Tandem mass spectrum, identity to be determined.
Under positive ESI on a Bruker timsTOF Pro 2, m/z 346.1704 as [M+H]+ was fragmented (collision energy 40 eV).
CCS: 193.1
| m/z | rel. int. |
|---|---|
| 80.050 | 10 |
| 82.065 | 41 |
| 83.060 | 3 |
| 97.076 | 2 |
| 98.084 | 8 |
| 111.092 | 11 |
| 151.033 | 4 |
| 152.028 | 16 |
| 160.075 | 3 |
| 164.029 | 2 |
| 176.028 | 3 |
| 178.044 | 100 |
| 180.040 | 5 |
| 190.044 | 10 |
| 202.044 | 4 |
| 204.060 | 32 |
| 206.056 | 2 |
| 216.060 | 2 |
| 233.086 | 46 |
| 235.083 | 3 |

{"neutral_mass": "345.1623", "formula": "C17H23N5OS", "groups": "amide, tertiary amine, pyridine, piperazine, thiazole", "smiles": "C(C(=O)NCC1CCC1)N1CCN(c2nc3cccnc3s2)CC1"}
